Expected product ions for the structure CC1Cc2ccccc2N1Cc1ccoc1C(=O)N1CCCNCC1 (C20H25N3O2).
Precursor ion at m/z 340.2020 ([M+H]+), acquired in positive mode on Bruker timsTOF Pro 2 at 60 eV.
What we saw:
69.0455 6 C3H5N2+
81.0344 6 C5H5O+
97.0769 35 C5H9N2+
98.0846 47 C5H10N2+
109.0294 100 C6H5O2+
117.0579 7 C8H7N+
118.0660 37 C8H8N+
132.0820 8 C9H10N+
168.0820 5 C12H10N+
196.0765 5 C13H10NO+
197.0837 6 C13H11NO+
199.0655 9 C12H9NO2+
208.0762 6 C14H10NO+
212.1081 5 C14H14NO+
224.0719 6 C14H10NO2+
CCS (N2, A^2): 179.2
